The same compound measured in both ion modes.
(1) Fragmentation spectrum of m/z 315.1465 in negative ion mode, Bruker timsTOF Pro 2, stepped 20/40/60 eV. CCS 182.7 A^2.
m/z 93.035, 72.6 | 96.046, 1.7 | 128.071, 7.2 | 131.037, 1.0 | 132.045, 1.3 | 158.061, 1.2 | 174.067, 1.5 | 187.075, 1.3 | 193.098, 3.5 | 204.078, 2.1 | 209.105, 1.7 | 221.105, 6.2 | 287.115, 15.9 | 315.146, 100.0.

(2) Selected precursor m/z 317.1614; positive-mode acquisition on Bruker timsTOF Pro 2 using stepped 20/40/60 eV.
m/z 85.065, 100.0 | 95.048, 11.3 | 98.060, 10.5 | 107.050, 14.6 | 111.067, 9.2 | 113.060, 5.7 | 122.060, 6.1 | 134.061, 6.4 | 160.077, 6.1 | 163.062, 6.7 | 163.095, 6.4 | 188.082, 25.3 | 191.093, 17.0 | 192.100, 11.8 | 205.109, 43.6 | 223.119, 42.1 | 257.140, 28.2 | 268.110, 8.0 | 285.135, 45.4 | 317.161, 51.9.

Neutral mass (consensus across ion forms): 316.1538 from 315.1465 as [M-H]-, 316.1541 from 317.1614 as [M+H]+
1. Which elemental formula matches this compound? C16H20N4O3
2. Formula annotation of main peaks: from the [M+H]+ precursor, 285.135 C15H17N4O2+, 257.140 C14H17N4O+, 223.119 C10H15N4O2+, 205.109 C10H13N4O+, 85.065 C5H9O+
3. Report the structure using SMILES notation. COC1(C(=O)NCc2nc(COc3ccccc3)n[nH]2)CCC1
